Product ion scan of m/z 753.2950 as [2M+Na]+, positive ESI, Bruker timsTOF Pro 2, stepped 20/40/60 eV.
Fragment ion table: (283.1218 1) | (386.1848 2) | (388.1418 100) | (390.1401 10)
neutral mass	365.1522
formula	C16H23N5O3S
precursor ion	C32H46N10NaO6S2+
